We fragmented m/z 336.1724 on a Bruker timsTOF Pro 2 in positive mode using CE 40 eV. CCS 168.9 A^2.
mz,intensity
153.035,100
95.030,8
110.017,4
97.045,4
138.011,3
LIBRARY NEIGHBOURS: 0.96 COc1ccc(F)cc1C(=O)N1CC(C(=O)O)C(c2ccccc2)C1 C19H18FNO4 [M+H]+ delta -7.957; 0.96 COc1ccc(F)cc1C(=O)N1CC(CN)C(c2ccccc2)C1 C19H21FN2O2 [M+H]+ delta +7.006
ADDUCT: [M+H]+
FORMULA: C17H22FN3O3
SMILES: COc1ccc(F)cc1C(=O)N1CCC2C(C1)NC(=O)N2C(C)C
NAME: (3aR,7aS)-5-(5-fluoro-2-methoxybenzoyl)-1-(propan-2-yl)-octahydro-1H-imidazo[4,5-c]pyridin-2-one
